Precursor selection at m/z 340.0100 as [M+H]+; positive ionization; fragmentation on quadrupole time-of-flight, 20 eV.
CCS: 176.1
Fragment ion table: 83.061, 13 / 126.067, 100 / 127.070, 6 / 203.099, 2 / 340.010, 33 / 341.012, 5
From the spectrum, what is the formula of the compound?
C13H11BrFN3O2
Total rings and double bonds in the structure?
9
Molecular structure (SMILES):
Brc1cc2c(cc1F)OCC2NC(=O)c1ccnn1C
